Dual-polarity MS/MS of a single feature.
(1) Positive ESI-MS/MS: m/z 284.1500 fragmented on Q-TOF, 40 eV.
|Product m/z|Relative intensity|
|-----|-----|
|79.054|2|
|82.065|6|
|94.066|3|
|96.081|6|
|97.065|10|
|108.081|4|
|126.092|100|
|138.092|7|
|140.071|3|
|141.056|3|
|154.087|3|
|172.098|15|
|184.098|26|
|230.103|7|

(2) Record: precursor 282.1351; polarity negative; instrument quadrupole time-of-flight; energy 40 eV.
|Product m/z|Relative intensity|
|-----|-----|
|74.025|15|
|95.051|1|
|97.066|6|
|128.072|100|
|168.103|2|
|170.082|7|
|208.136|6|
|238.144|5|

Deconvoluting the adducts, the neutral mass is 283.1427 from 284.1500 as [M+H]+, 283.1424 from 282.1351 as [M-H]-.
1. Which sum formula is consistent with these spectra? C14H21NO5
2. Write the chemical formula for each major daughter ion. from the [M-H]- precursor, 208.136 C12H18NO2-, 170.082 C8H12NO3-, 128.072 C6H10NO2-, 97.066 C6H9O-, 74.025 C2H4NO2-
3. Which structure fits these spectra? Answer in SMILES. O=C(COCC1CC1)N1CC2COCCC2(C(=O)O)C1
4. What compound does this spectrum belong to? (3aS,7aS)-2-[2-(cyclopropylmethoxy)acetyl]-octahydropyrano[3,4-c]pyrrole-7a-carboxylic acid
